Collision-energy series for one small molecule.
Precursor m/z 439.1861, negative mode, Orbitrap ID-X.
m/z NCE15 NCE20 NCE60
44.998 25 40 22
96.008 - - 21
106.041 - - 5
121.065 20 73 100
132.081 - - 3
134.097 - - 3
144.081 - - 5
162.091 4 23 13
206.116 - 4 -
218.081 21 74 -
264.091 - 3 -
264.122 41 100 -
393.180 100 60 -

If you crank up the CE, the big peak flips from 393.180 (C23H25N2O4-) to 121.065 (C8H9O-).
Adduct	[M+HCOO]-
Formula	C23H26N2O4
Smiles	CCOC(=O)C(Cc1c[nH]c2ccccc12)NC(=O)COc1ccc(CC)cc1
